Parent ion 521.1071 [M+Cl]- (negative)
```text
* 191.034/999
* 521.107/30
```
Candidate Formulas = C17H22F4N4O8 (+0.7 ppm), C21H26O13 (+0.7 ppm), C18H21ClF6N6O (+1.5 ppm), C25H24ClFN2O5 (+4.0 ppm), C22H26F3N2O3PS (+4.8 ppm); 209 CHNOPSFCl formulas within 5 ppm
Formula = C21H26O13
Class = Coumarins and derivatives
Np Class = Shikimates and Phenylpropanoids > Coumarins > Simple coumarins
Smiles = COc1cc2ccc(=O)oc2cc1OC1OC(COC2OCC(O)C(O)C2O)C(O)C(O)C1O
Name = Fabiatrin
Reported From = Atractylodes lancea
Instrument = Orbitrap ID-X
Collision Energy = NCE 20%
